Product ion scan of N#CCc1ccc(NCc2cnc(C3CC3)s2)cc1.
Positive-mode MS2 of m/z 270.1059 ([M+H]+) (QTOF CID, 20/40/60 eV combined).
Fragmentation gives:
STRONG:
270.1065 [C15H16N3S+], 126.0377 [C6H8NS+]
MEDIUM:
98.0065 [C4H4NS+], 138.0379 [C7H8NS+], 139.0454 [C7H9NS+], 145.0766 [C9H9N2+], 243.0958 [C14H15N2S+], 124.0220 [C6H6NS+]
WEAK:
105.0579 [C7H7N+], 104.0500 [C7H6N+], 93.0580 [C6H7N+], 116.0502 [C8H6N+]
CCS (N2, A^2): 161.8
